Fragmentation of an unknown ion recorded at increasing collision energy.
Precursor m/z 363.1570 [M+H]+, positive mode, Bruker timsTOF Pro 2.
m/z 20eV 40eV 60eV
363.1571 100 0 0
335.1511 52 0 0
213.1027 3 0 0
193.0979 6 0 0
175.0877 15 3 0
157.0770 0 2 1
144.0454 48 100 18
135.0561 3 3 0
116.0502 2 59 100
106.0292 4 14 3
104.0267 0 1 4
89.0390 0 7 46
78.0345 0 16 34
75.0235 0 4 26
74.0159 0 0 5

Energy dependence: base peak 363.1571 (C19H19N6O2+) at low CE -> 116.0502 (C8H6N+) at high CE.
Fragments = 175.0877 C10H11N2O+; 144.0454 C9H6NO+; 116.0502 C8H6N+; 106.0292 C6H4NO+; 89.0390 C7H5+; 78.0345 C5H4N+; 75.0235 C6H3+
Formula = C19H18N6O2
Smiles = O=C(NC1CCN(C(=O)c2ccccn2)C1)c1cccc(-n2ccnn2)c1
